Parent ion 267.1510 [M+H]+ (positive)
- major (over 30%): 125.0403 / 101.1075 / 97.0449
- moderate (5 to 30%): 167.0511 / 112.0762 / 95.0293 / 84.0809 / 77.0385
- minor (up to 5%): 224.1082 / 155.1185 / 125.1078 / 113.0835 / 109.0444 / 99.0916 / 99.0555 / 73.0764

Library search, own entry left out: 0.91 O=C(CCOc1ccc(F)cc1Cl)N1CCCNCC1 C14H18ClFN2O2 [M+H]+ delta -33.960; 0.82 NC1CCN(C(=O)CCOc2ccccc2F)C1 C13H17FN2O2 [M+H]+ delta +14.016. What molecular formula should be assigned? C14H19FN2O2. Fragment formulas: 167.0511 C9H8FO2+, 125.0403 C7H6FO+, 112.0762 C6H10NO+, 101.1075 C5H13N2+, 97.0449 C6H6F+, 95.0293 C6H4F+, 84.0809 C5H10N+, 77.0385 C6H5+. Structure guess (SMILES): O=C(CCOc1ccccc1F)N1CCCNCC1. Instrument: Bruker timsTOF Pro 2. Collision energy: 40 eV. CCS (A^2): 157.6.
